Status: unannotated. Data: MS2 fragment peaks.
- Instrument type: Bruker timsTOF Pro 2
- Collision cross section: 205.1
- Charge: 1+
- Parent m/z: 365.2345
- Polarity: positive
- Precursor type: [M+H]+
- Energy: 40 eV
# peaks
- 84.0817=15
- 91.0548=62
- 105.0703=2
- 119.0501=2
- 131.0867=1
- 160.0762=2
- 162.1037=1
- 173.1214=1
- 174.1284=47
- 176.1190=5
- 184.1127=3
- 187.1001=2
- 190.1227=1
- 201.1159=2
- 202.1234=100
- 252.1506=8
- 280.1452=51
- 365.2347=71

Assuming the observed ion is [M+H]+, M is 365.2345 - 1.0073 = 364.2272 Da.
Searched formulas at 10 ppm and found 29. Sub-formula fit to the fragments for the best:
C19H29FN4O2 -0.6 ppm, 75%
C20H33N2O2P -2.0 ppm, 73%
C22H28N4O +2.5 ppm, 93%
C21H33ClN2O -2.5 ppm, 72%
C19H32N4OS -6.8 ppm, 74%
Best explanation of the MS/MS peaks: C22H28N4O (+2.5 ppm, RDBE 11).
Candidate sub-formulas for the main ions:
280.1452 C17H18N3O+, loss of piperidine (C5H11N)
202.1234 C13H16NO+, loss of C9H13N3
174.1284 C12H16N+, loss of C10H13N3O
91.0548 C7H7+, loss of C15H22N4O; benzyl/tropylium
84.0817 C5H10N+, loss of C17H19N3O; tetrahydropyridinium (piperidine type)
The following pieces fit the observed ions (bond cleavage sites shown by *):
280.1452 *C(=O)c1ccc(CNc2ncnc3c2CCCCC3)cc1
202.1234 *Cc1ccc(C(=O)N2CCCCC2)cc1
91.0548 *Cc1ccc(*)cc1
84.0817 *N1CCCCC1
Top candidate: N-{[4-(piperidine-1-carbonyl)phenyl]methyl}-5H,6H,7H,8H,9H-cyclohepta[d]pyrimidin-4-amine, C22H28N4O, SMILES O=C(c1ccc(CNc2ncnc3c2CCCCC3)cc1)N1CCCCC1
